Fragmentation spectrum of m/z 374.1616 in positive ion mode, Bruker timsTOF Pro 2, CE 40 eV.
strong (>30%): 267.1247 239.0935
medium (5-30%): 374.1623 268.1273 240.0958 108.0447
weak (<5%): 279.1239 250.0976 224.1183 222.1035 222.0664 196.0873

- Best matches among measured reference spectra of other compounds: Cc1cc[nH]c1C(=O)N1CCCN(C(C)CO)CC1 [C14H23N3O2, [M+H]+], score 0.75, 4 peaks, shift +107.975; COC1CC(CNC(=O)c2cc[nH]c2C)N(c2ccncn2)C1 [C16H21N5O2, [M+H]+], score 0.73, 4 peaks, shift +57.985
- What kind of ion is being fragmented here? [M+H]+
- Which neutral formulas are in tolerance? C12H21FN9O2P (+0.9 ppm), C21H19N5O2 (+1.2 ppm), C14H25F2NO8 (-1.3 ppm), C16H27F4NS2 (+5.9 ppm), C10H25ClFN9OS (-8.6 ppm); 73 CHNOPSFCl formulas within 10 ppm
- Determine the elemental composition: C21H19N5O2
- Structure, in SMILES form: CCn1ncc2c(C(=O)NCc3ccc(O)nc3)cc(-c3ccccc3)nc21
